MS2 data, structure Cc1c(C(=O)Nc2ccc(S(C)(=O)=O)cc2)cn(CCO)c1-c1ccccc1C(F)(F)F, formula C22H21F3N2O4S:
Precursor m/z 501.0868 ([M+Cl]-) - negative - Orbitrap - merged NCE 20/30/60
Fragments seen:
68.995|0.48;122.024|0.11;155.004|0.10;168.081|0.11;170.027|0.72;184.056|0.09
224.068|0.16;286.110|0.19;365.095|0.25;465.108|1.00;501.084|0.11
